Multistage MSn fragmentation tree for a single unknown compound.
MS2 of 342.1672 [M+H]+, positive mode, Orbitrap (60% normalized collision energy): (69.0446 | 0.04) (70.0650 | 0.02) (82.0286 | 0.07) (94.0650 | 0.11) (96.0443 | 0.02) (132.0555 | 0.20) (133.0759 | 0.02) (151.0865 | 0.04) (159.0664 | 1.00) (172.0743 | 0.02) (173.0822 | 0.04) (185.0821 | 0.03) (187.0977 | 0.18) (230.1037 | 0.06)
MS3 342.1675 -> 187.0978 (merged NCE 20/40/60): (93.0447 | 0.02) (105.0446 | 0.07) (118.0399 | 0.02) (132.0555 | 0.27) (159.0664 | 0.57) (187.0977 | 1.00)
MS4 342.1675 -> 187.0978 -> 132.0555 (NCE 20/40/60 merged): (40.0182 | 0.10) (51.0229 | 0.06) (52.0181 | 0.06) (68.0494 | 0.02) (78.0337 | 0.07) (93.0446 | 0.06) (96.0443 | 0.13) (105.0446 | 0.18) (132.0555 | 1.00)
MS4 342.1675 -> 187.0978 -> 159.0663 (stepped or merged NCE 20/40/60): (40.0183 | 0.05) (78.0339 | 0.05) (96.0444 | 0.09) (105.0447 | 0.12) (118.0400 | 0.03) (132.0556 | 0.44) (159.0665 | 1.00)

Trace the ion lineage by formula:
C16H20N7O2+ -(C6H9N3O2)-> C10H11N4+ -(C3H5N)-> C7H6N3+
C16H20N7O2+ -(C6H9N3O2)-> C10H11N4+ -(C2H4)-> C8H7N4+
- What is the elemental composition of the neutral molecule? C16H19N7O2
- Best-matching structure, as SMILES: Cn1c(N2CCC(Nc3ncnn4cccc34)C2)cc(=O)n(C)c1=O
